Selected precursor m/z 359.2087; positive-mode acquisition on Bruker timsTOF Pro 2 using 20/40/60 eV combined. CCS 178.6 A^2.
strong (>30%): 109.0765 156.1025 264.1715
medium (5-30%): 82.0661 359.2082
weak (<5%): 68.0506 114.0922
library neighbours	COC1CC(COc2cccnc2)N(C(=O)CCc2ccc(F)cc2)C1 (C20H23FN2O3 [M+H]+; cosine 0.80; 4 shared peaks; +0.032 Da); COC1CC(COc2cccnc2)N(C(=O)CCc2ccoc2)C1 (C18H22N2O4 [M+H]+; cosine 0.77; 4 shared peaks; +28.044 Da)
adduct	[M+H]+
formula	C19H26N4O3
fragments	264.1715 C14H22N3O2+, 156.1025 C8H14NO2+, 114.0922 C6H12NO+, 109.0765 C6H9N2+, 82.0661 C5H8N+
smiles	C(CC(=O)N1CC(OC)CC1COc1cccnc1)c1c(C)n[nH]c1C
name	3-(3,5-dimethyl-1H-pyrazol-4-yl)-1-[(2S,4R)-4-methoxy-2-[(pyridin-3-yloxy)methyl]pyrrolidin-1-yl]propan-1-one
